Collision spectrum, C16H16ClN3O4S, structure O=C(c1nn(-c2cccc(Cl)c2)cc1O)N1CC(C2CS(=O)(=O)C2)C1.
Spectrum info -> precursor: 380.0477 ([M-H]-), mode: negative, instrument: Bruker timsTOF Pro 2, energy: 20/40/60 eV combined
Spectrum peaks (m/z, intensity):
[89.023,30] [130.030,93] [166.006,546] [248.022,80] [316.085,999] [380.047,952]
CCS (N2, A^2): 214.2
